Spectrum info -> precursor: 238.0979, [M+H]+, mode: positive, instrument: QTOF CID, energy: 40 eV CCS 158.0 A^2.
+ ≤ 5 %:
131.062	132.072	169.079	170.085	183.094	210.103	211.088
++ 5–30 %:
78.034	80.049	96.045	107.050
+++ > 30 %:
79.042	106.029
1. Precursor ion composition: C14H12N3O+
2. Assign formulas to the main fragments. 210.103 C13H12N3+; 131.062 C8H7N2+; 106.029 C6H4NO+; 80.049 C5H6N+; 79.042 C5H5N+; 78.034 C5H4N+
3. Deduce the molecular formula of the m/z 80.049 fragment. C5H6N+
4. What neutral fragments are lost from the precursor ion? CO (carbon monoxide) to 210.103
5. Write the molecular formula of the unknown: C14H11N3O
6. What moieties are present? amide; nitrile; benzene ring; pyridine
7. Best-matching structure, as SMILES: N#CCc1ccc(NC(=O)c2ccncc2)cc1
8. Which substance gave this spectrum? N-[4-(cyanomethyl)phenyl]pyridine-4-carboxamide
